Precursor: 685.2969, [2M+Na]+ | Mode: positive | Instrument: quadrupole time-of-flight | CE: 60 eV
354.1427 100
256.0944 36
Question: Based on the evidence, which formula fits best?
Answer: C17H21N3O4
Question: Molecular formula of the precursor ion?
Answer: C34H42N6NaO8+
Question: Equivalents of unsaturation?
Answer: 9
Question: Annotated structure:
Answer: Cc1noc(CC2(O)CCCN(C(=O)c3ccoc3C3CC3)C2)n1
